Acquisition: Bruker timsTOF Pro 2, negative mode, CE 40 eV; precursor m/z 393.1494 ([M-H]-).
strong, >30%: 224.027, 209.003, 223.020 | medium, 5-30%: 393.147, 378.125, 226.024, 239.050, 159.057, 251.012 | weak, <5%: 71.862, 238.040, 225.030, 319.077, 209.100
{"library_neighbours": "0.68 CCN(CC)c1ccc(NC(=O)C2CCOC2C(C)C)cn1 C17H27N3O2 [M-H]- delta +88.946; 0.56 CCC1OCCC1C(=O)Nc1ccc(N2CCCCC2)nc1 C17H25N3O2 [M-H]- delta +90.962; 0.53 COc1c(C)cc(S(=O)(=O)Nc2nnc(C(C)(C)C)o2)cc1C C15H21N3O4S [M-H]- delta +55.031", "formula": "C19H26N2O5S", "precursor_ion": "C19H25N2O5S-", "smiles": "C1(C)(C)CC(c2nc(Cc3ccc(S(C)(=O)=O)c(OC)c3)no2)C(C)(C)O1"}
